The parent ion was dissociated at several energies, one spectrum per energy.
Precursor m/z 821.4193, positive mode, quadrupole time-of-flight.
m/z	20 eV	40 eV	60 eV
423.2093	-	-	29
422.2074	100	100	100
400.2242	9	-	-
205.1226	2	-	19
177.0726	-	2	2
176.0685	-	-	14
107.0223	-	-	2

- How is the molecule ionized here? [2M+Na]+
- Main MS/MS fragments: 205.1226 C13H17O2+
- What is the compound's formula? C22H29N3O4
- Candidate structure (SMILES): COc1ccc(C2(c3noc(C4CCCCN4C(C)=O)n3)CCCC2)cc1OC
